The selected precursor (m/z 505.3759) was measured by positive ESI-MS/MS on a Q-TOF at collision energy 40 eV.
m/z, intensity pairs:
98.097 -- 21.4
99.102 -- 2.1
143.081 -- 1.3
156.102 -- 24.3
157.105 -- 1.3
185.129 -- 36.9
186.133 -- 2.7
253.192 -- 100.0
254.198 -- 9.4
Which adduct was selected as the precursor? [2M+H]+. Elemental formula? C14H24N2O2. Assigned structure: CC(C)N(C)C(=O)C1CC(=O)N(C2CCCC2)C1.
